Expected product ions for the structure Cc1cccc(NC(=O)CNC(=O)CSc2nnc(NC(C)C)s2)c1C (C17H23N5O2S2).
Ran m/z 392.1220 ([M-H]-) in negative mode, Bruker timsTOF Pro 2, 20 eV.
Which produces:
392.123 20
318.140 100
291.093 13
251.087 19
250.079 17
249.071 13
197.050 21
194.065 36
CCS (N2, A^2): 196.8
